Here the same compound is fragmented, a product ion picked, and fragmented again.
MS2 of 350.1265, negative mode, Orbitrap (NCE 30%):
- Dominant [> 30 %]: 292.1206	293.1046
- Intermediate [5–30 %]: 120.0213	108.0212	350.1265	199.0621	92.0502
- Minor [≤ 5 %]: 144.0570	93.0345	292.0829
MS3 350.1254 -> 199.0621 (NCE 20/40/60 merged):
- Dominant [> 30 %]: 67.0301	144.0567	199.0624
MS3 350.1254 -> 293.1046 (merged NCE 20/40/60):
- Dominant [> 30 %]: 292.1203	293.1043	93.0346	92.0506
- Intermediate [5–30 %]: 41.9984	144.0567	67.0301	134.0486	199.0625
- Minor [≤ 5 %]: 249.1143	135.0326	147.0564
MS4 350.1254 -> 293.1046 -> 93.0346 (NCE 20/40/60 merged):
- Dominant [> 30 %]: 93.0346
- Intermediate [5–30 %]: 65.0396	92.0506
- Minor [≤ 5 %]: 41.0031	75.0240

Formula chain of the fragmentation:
C18H16N5O3- -(C8H9NO2)-> C10H7N4O-
C18H16N5O3- -(C2H3NO)-> C16H13N4O2- -(C10H8N4O)-> C6H5O-
Q: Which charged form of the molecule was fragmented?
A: [M-H]-
Q: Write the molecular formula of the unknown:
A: C18H17N5O3
Q: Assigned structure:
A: c1nccn1-c1cc(CNC(=O)c2ccc(OCC(N)=O)cc2)ccn1
